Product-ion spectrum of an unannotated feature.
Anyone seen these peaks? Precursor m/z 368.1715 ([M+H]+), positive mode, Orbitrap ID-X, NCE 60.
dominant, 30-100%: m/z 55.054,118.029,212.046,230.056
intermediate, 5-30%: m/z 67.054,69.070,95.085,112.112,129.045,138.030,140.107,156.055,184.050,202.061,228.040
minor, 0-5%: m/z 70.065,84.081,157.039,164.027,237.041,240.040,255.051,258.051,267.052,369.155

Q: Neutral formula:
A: C19H21N5O3
Q: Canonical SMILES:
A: CC1CCCCCN1C(=O)c1cc(-c2ccco2)n2cnc(C(N)=O)c2n1
Q: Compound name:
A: 4-(furan-2-yl)-2-(2-methylazepane-1-carbonyl)imidazo[1,5-a]pyrimidine-8-carboxamide
